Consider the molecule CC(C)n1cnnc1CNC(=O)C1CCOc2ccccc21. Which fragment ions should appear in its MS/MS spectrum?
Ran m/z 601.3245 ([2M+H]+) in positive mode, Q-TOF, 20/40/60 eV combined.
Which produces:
99.0659 = 172 (C3H7N4+); 133.0654 = 94 (C9H9O+); 141.1144 = 317 (C6H13N4+); 301.1659 = 999 (C16H21N4O2+)
CCS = 233.1
